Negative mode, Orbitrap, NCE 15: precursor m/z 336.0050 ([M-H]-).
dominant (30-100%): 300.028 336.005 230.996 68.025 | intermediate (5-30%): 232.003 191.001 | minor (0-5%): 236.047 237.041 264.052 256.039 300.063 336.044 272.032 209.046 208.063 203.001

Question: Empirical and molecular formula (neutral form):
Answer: C13H9Cl2N5O2
Question: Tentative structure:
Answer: Cc1onc(-c2c(Cl)cccc2Cl)c1C(=O)Nn1cnnc1
